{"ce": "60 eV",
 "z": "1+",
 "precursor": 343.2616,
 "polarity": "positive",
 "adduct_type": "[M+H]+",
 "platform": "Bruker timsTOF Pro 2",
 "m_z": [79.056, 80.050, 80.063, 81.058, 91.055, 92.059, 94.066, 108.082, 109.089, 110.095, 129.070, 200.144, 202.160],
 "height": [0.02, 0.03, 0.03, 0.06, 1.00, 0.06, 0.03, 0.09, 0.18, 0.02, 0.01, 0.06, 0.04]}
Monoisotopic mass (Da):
342.2532
m/z 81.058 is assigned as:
C5H7N+
Precursor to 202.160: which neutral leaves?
C5H11N5
State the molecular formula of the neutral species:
C19H30N6
Functional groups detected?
tertiary amine; benzene ring; piperidine
Give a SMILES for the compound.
CC(c1nnnn1C)N(C)CC1(C)CCN(Cc2ccccc2)CC1
